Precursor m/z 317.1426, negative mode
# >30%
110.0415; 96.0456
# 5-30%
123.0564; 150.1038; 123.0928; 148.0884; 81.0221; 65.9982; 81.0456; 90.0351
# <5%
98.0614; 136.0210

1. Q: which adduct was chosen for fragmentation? [M-H]-
2. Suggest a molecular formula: C16H19FN4O2
3. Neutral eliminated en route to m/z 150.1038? C8H6FNO2
4. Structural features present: urea, benzene ring, morpholine, pyrazole, aryl fluoride
5. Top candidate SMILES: c1(F)ccccc1NC(=O)N1CCOC(C)(c2cnn(C)c2)C1
6. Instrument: Bruker timsTOF Pro 2
7. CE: 40 eV
8. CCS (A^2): 173.3
